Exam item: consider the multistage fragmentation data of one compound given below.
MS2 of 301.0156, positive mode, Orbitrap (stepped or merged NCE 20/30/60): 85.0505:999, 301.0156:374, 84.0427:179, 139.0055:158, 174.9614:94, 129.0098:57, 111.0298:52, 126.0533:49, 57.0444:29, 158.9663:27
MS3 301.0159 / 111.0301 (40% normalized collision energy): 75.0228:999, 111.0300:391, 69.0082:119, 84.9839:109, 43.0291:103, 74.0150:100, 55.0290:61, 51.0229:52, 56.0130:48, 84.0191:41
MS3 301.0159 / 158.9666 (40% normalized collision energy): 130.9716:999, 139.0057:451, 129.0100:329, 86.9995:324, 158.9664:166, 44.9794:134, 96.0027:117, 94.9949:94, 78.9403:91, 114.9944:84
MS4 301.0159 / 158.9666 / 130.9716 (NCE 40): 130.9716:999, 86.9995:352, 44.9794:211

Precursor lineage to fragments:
C10H10ClN4O3S+, minus C7H7ClO2S gives C3H3N4O+
C10H10ClN4O3S+, minus C4H6N4O2 gives C6H4ClOS+, minus CO gives C5H4ClS+
{"adduct": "[M+H]+", "formula": "C10H9ClN4O3S", "smiles": "O=C(CS(=O)(=O)c1ccc(Cl)cc1)Nc1ncn[nH]1"}
